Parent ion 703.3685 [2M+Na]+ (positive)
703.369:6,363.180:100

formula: C19H24N4O2
fragments: 363.180 C19H24N4NaO2+
instrument: Bruker timsTOF Pro 2
collision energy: 20 eV
ccs: 261.4
